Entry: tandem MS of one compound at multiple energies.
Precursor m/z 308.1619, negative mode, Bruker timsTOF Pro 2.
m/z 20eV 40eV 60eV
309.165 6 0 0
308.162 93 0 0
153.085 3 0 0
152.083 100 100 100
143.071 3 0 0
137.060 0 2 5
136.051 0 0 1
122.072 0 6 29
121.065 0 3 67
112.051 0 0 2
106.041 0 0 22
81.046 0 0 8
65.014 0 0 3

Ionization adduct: [M-H]-
Product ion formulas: 152.083 C7H10N3O-, 122.072 C6H8N3-, 121.065 C8H9O-, 106.041 C5H4N3-
Provide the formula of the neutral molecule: C15H23N3O4
Q: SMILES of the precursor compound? COCc1nc(C)cc(NCC(C(=O)O)C2CCOCC2)n1
